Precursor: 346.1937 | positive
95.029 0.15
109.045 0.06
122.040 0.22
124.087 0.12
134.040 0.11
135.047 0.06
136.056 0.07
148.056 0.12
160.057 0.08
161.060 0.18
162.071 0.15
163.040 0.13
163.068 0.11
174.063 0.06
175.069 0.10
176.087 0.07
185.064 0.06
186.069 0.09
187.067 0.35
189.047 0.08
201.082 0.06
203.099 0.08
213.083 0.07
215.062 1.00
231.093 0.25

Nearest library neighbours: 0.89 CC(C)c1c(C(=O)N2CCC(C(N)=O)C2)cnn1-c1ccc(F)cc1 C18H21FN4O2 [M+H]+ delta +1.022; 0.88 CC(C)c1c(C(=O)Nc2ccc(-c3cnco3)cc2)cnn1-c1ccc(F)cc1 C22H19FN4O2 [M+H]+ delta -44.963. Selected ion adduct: [M+H]+. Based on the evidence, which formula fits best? C19H24FN3O2. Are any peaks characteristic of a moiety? 109.045 = fluorobenzyl. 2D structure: C1CCC(CNC(=O)c2cnn(-c3ccc(F)cc3)c2C(C)C)CO1. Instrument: Bruker timsTOF Pro 2. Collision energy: 60 eV. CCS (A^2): 187.3.
